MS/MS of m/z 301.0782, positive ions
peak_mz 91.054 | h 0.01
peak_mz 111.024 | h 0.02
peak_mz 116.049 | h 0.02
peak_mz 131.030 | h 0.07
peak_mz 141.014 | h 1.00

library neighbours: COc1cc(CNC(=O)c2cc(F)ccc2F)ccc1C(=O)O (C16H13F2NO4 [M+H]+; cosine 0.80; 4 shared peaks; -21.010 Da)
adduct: [M+H]+
candidate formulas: C16H10F2N2O2 (-0.4 ppm), C7H12F3N6O2P (-0.7 ppm), C17H14FO2P (-2.1 ppm); 31 CHNOPSFCl formulas within 5 ppm
formula: C16H10F2N2O2
groups: amide; benzene ring; aryl fluoride
smiles: O=C(Nc1nc(-c2ccccc2)co1)c1ccc(F)cc1F
instrument: Orbitrap ID-X
collision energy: 60% (normalized)
